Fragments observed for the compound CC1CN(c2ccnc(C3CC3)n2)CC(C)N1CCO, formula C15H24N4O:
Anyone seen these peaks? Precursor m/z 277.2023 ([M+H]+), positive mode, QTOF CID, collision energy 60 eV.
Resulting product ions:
68.049, 14; 69.045, 40; 80.049, 20; 81.045, 23; 82.066, 17; 109.076, 16; 119.061, 72; 121.076, 42; 134.071, 35; 136.087, 30; 148.087, 100; 149.108, 35; 160.087, 15; 162.104, 22; 174.103, 15; 176.119, 29
